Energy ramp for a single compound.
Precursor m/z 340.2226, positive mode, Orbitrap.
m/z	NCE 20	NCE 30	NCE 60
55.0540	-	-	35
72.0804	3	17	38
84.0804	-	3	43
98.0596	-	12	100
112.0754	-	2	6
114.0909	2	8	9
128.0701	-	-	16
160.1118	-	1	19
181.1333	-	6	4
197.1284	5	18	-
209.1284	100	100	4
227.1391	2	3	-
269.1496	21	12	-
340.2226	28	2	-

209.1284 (C11H17N2O2+) is most intense at low collision energy but is overtaken by 98.0596 (C5H8NO+) at high collision energy.
Adduct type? [M+H]+
Major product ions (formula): 269.1496 C13H21N2O4+, 209.1284 C11H17N2O2+, 197.1284 C10H17N2O2+, 128.0701 C6H10NO2+, 98.0596 C5H8NO+, 84.0804 C5H10N+, 72.0804 C4H10N+, 55.0540 C4H7+
Molecular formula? C17H29N3O4
Deduced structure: CC(C)N(CCC(=O)O)C(=O)C1CCCN(C(=O)N2CCCC2)C1
